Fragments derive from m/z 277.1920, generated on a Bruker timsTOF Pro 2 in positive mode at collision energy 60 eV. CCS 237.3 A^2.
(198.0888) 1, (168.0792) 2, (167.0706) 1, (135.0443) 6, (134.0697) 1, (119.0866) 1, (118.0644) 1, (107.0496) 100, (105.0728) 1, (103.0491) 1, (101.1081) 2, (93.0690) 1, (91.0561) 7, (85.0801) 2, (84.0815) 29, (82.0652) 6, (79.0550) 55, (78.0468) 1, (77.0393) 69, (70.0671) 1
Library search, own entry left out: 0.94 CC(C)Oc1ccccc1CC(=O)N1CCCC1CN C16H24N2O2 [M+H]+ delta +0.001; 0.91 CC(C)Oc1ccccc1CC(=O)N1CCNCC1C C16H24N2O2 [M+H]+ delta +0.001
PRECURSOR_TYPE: [M+H]+
Formula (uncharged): C16H24N2O2
Which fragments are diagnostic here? 91.0561 = benzyl/tropylium, 77.0393 = phenyl
Best-matching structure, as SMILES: CC(C)Oc1ccccc1CC(=O)N1CCC(CN)C1
